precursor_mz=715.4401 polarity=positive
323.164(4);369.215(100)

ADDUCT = [2M+Na]+
FORMULA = C20H30N2O3
FRAGMENTS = 369.215 C20H30N2NaO3+
INSTRUMENT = Bruker timsTOF Pro 2
COLLISION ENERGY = 60 eV
CCS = 268.5
